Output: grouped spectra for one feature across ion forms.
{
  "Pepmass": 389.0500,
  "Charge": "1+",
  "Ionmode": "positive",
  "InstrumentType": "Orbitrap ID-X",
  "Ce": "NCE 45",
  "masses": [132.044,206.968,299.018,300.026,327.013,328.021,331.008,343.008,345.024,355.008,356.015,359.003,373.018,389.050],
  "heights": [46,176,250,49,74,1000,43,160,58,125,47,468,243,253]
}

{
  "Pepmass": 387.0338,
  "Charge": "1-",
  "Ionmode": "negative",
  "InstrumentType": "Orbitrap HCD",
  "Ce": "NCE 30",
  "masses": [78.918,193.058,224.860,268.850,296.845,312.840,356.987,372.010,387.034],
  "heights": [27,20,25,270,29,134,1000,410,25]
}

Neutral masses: 388.0427 from 389.0500 as [M+H]+, 388.0411 from 387.0338 as [M-H]-.
{"formula": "C18H17BrN2O3", "fragments": "from the [M+H]+ precursor, 373.018 C17H14BrN2O3+, 359.003 C16H12BrN2O3+, 328.021 C16H13BrN2O+, 299.018 C15H12BrN2+, 206.968 C9H6BrN+", "smiles": "n1ccc(Nc2cc(OC)c(OC)c(OC)c2)c2cc(Br)ccc12", "name": "SGC-GAK-1"}
